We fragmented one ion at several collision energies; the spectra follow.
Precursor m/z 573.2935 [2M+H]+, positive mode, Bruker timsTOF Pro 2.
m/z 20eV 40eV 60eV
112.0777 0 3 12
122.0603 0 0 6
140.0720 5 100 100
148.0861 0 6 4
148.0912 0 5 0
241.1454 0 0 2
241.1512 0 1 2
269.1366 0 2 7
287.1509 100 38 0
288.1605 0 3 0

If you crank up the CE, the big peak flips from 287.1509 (C15H19N4O2+) to 140.0720 (C7H10NO2+).
Question: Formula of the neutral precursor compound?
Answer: C15H18N4O2
Question: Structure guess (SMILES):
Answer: C1CN(C)C(=O)C1CC(=O)Nc1ccc2c(C)n[nH]c2c1
